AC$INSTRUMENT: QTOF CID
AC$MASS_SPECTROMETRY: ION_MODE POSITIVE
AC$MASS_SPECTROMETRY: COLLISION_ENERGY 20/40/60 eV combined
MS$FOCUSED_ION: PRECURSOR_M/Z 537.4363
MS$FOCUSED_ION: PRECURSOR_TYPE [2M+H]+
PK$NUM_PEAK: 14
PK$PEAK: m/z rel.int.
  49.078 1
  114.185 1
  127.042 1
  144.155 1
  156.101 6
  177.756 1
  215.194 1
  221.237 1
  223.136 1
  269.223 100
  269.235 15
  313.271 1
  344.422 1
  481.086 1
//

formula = C15H28N2O2
rdbe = 3
smiles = CC1CCCC(OCC(=O)N2CCC(N)CC2C)C1
